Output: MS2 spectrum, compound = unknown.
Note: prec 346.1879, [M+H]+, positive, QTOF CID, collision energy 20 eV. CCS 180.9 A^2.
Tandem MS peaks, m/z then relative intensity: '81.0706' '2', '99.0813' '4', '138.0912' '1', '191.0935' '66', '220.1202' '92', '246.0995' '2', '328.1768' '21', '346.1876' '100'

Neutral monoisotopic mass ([M+H]+): 346.1879 - 1.0073 = 345.1806 Da
Only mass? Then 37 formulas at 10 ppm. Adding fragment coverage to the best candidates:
C17H23N5O3 +1.5 ppm, 100%
C14H24FN5O4 -1.8 ppm, 100%
C17H31NO2S2 +2.9 ppm, 100%
C15H28N3O4P -3.2 ppm, 100%
C16H28ClN3O3 -3.8 ppm, 100%
Fragment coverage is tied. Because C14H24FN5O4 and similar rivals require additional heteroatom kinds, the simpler C17H23N5O3 is chosen (+1.5 ppm; RDBE 9).
Can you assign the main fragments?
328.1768 C17H22N5O2+, loss of water (H2O)
220.1202 C10H14N5O+, loss of C7H10O2
191.0935 C9H11N4O+, loss of C8H13NO2
99.0813 C6H11O+, loss of C11H13N5O2
Interpreted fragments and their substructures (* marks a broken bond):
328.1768 *C(CCC(*)(C)C)C(=O)N1CC(C)(c2nnc(-c3cn(C)cn3)o2)C1
220.1202 *N1CC(C)(c2nnc(-c3cn(C)cn3)o2)C1
99.0813 *C1CCC(C)(C)O1
Confirmed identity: 2-[1-(5,5-dimethyloxolane-2-carbonyl)-3-methylazetidin-3-yl]-5-(1-methyl-1H-imidazol-4-yl)-1,3,4-oxadiazole, C17H23N5O3, Cn1cnc(-c2nnc(C3(C)CN(C(=O)C4CCC(C)(C)O4)C3)o2)c1
